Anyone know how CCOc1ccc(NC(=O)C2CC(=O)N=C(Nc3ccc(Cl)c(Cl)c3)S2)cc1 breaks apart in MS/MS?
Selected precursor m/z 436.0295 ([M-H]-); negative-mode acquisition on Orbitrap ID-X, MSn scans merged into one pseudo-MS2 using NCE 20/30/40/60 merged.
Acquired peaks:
# minor, 0-5%
86.0036, 57.9755, 114.0224
# intermediate, 5-30%
148.9912, 113.0146, 218.9546
# dominant, 30-100%
184.9676
